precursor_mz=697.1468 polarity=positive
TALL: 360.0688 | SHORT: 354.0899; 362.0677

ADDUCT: [2M+Na]+
FORMULA: C16H16FNO4S
INSTRUMENT: Bruker timsTOF Pro 2
COLLISION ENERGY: stepped 20/40/60 eV
CCS: 250.4
